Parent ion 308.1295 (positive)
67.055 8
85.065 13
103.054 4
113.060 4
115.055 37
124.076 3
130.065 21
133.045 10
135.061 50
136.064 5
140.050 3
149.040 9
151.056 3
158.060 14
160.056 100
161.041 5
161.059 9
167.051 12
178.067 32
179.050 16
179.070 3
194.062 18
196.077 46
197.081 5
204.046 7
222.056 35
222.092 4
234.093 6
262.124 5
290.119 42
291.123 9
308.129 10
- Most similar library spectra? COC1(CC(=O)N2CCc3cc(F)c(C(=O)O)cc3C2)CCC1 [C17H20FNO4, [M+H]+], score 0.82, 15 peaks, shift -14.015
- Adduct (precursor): [M+H]+
- Formula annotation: C16H18FNO4
- Parent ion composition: C16H19FNO4+
- Compound: 6-fluoro-2-(oxane-4-carbonyl)-1,2,3,4-tetrahydroisoquinoline-7-carboxylic acid
- What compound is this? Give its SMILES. O=C(O)c1cc2c(cc1F)CCN(C(=O)C1CCOCC1)C2
- Instrument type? Bruker timsTOF Pro 2
- Energy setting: 40 eV
- Collision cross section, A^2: 173.6
